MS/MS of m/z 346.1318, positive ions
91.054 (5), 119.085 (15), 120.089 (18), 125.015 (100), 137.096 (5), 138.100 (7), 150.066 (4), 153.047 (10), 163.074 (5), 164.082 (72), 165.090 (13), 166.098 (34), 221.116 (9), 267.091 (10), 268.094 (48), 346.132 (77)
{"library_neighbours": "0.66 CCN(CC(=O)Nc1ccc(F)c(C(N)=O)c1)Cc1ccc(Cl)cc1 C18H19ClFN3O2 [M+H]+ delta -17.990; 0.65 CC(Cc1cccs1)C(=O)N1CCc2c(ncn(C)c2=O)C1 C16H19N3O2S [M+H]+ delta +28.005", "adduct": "[M+H]+", "candidate_formulas": "C18H20ClN3O2 (+0.3 ppm), C13H17F2N5O4 (-1.0 ppm), C15H24Cl2F3N (+2.1 ppm), C11H17ClFN9O (+4.8 ppm), C17H25Cl2NO2 (-5.0 ppm); 31 CHNOPSFCl formulas within 5 ppm", "formula": "C18H20ClN3O2", "fragments": "166.098 C8H12N3O+, 165.090 C8H11N3O+, 164.082 C8H10N3O+, 125.015 C7H6Cl+, 119.085 C9H11+", "smiles": "CC(Cc1cccc(Cl)c1)C(=O)N1CCc2nn(C)c(=O)cc2C1", "instrument": "Orbitrap ID-X", "collision_energy": "stepped or merged NCE 20/45/60"}
